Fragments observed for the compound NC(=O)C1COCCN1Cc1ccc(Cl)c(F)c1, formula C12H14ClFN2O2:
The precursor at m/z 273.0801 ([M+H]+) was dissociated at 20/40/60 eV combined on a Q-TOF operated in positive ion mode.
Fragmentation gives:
30-100%: 143.0069,228.0592 | 5-30%: 107.0300,273.0807,108.0374 | 0-5%: 116.9911
CCS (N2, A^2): 159.3
